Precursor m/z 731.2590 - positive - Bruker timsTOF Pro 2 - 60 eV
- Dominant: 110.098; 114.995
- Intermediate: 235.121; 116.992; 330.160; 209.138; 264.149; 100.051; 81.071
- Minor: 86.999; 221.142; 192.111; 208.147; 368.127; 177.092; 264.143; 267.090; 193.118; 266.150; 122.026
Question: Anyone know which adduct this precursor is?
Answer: [2M+H]+
Question: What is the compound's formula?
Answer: C16H20ClN5O3
Question: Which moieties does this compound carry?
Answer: urea, pyrrolidine, furan, aryl chloride
Question: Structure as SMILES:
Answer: Cn1c(C2C(C3CC3)CCN2C(=O)NCc2ccc(Cl)o2)n[nH]c1=O
